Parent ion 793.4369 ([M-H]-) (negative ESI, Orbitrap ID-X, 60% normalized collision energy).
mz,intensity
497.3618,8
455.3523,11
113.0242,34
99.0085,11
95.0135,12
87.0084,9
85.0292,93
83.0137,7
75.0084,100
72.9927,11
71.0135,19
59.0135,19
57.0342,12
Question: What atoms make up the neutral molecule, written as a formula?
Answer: C42H66O14
Question: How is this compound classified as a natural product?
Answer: Terpenoids / Triterpenoids
Question: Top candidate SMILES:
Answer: CC1(C)CCC2(C(=O)OC3OC(CO)C(O)C(O)C3O)CCC3(C)C(=CCC4C5(C)CCC(OC6OC(C(=O)O)C(O)C(O)C6O)C(C)(C)C5CCC43C)C2C1
Question: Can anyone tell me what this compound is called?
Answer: Wedelin
